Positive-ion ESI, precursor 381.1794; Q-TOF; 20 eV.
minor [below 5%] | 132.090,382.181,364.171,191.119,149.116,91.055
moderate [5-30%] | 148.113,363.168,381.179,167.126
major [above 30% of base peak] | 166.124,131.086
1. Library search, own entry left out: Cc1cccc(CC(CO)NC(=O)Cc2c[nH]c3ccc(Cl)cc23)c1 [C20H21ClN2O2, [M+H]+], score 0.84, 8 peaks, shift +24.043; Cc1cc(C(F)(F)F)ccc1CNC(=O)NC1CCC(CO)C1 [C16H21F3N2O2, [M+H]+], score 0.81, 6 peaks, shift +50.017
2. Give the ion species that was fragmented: [M+H]+
3. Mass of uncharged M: 380.1712
4. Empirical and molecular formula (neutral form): C20H23F3N2O2
5. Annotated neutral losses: H2O (water) to 363.168
6. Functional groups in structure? alcohol; urea; benzene ring; trifluoromethyl
7. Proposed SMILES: CC(NC(=O)NCC(O)CCc1ccccc1)c1ccc(C(F)(F)F)cc1
8. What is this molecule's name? 3-(2-hydroxy-4-phenylbutyl)-1-{1-[4-(trifluoromethyl)phenyl]ethyl}urea
